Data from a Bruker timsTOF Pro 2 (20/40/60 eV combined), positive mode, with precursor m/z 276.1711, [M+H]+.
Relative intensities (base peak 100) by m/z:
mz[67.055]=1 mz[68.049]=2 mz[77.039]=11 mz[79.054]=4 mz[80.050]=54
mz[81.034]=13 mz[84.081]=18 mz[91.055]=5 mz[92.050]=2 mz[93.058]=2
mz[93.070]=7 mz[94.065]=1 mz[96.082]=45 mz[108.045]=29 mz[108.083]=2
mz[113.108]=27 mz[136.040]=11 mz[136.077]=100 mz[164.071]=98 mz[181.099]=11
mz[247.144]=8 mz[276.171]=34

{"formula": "C15H21N3O2", "groups": "amide, primary amine, pyridine", "smiles": "C1C(NC(=O)Cc2cccc(OCC)n2)CC12CC2N"}
